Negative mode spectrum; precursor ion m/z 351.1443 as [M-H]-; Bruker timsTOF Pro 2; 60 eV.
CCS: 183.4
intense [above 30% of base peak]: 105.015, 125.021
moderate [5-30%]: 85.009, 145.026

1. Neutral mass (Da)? 352.1511
2. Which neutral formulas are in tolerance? C17H19F3N4O (+1.4 ppm), C14H20F4N4O2 (-1.9 ppm), C19H20N4O3 (-5.6 ppm); 61 CHNOPSFCl formulas within 10 ppm
3. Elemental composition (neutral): C17H19F3N4O
4. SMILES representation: Cn1nccc1N1CCCC(NC(=O)c2cccc(C(F)F)c2F)C1
